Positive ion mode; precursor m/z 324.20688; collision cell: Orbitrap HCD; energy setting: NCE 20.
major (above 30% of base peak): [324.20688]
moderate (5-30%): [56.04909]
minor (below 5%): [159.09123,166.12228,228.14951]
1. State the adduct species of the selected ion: [M+H]+
2. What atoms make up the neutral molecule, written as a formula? C20H25N3O
3. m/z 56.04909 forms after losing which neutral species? C17H20N2O
4. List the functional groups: amide; benzene ring; imidazole
5. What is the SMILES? n1c(C2CC2)n(C2CN(C(=O)CC3CCCC3)C2)c2ccccc12
